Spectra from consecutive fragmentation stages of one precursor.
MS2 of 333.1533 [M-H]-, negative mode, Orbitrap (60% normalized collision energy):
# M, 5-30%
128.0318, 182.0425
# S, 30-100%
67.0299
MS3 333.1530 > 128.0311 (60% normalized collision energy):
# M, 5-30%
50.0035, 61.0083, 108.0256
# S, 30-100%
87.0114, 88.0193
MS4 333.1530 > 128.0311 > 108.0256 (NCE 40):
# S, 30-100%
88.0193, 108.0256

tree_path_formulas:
C17H19F2N4O- -(C11H15N3O)-> C6H4F2N- -(FH)-> C6H3FN-
Q: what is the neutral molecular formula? C17H20F2N4O
Which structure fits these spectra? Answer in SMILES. CC(C(=O)Nc1ccc(F)c(F)c1)N1CCCC(n2cccn2)C1
